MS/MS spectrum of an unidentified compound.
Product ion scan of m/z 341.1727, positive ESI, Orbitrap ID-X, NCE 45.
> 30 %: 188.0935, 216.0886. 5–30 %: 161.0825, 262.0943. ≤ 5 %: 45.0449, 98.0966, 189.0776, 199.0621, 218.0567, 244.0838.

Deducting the [M+H]+ adduct from the precursor gives 341.1727 - 1.0073 = 340.1654 Da.
Elemental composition C17H20N6O2 (+1.9 ppm, RDBE 11), picked from 25 formulas within 5 ppm.
Going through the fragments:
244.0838 C11H10N5O2+, loss of C6H11N
216.0886 C10H10N5O+, loss of C7H11NO
188.0935 C9H10N5+, loss of C8H11NO2
Substructure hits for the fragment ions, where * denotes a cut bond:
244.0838 *C(=O)c1c(C)cc(Nc2cc(N)ncn2)c(=O)n1*
216.0886 *c1c(C)cc(Nc2cc(N)ncn2)c(=O)n1*
The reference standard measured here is Tomivosertib, C17H20N6O2, Cc1cc(Nc2cc(N)ncn2)c(=O)n2c1C(=O)NC21CCCCC1.
